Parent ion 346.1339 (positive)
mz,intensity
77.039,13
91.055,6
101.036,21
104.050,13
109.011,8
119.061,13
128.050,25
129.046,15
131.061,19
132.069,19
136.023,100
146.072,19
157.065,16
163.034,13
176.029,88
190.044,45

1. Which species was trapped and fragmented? [M+H]+
2. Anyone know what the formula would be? C16H19N5O2S
3. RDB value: 10
4. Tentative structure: O=C(CSc1nncn1-c1ccccc1)NC(=O)NC1CCCC1
5. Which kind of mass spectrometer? Bruker timsTOF Pro 2
6. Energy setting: 60 eV
7. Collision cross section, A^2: 186.0
